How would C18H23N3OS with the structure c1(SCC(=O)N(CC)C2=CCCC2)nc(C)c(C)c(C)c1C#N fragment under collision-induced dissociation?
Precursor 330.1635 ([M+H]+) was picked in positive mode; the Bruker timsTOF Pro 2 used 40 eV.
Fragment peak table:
tall:
191.064
medium:
112.112; 145.077; 193.061
short:
118.066; 147.092; 219.059
